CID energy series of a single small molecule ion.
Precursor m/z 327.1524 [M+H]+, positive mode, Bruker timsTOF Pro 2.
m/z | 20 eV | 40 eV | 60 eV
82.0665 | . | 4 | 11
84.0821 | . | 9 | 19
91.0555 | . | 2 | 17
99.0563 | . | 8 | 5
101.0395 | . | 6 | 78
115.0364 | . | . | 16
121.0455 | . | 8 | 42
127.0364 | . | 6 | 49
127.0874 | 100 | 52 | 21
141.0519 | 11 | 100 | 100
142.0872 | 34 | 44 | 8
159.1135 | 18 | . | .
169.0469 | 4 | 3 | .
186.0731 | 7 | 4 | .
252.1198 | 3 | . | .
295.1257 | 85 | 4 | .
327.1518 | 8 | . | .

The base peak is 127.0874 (C6H11N2O+) when the collision energy is low and 141.0519 (C8H7F2+) when it is high.
1. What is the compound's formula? C16H20F2N2O3
2. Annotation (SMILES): COC(=O)N1CCC(NC(=O)CCc2cccc(F)c2F)CC1
